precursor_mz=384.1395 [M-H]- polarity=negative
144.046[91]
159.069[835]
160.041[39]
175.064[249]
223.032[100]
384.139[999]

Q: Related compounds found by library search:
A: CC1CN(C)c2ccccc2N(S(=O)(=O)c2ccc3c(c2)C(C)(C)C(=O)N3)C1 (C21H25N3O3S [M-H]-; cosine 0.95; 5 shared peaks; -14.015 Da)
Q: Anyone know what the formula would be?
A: C20H23N3O3S
Q: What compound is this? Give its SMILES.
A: CN1CCN(S(=O)(=O)c2ccc3c(c2)C(C)(C)C(=O)N3)c2ccccc2C1
Q: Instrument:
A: Bruker timsTOF Pro 2
Q: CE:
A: 20/40/60 eV combined
Q: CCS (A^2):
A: 190.2
